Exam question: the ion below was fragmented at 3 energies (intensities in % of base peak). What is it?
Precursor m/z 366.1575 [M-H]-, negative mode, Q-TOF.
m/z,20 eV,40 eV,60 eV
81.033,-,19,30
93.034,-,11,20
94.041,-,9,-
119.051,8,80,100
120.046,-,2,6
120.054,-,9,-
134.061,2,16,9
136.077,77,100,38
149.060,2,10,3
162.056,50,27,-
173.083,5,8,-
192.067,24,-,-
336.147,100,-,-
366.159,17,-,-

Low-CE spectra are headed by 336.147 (C18H18N5O2-); high-CE spectra are headed by 119.051 (C8H7O-).
Question: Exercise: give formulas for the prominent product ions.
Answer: 336.147 C18H18N5O2-, 192.067 C10H10NO3-, 162.056 C9H8NO2-, 136.077 C8H10NO-, 134.061 C8H8NO-, 119.051 C8H7O-, 93.034 C6H5O-
Question: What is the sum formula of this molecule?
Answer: C19H21N5O3
Question: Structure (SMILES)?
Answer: CC(CO)(NC(=O)Nc1ccn(Cc2ccccn2)n1)c1cccc(O)c1
